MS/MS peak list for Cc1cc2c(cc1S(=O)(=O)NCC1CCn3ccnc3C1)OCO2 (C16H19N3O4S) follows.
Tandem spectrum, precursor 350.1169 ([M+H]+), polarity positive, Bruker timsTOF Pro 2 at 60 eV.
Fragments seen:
77.0389: 7 (C6H5+), 81.0455: 6 (C4H5N2+), 83.0620: 4 (C4H7N2+), 105.0345: 7 (C7H5O+), 106.0536: 5 (C6H6N2+), 107.0609: 7 (C6H7N2+), 119.0608: 7 (C7H7N2+), 121.0764: 100 (C7H9N2+), 135.0447: 25 (C8H7O2+), 135.0924: 3 (C8H11N2+), 151.0402: 16
Collision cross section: 240.9
